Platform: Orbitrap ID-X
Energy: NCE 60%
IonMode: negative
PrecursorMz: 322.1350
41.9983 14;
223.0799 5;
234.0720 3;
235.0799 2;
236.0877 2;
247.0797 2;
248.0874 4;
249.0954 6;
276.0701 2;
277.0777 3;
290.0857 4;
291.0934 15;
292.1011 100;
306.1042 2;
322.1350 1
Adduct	[M-H]-
Neutral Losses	CH5N (methylamine) to 291.0934
Formula	C19H18FN3O
Groups	lactam; secondary amine; benzene ring; indole; aryl fluoride
Smiles	CNCc1ccc(-c2[nH]c3cc(F)cc4c3c2CCNC4=O)cc1
Name	Rucaparib
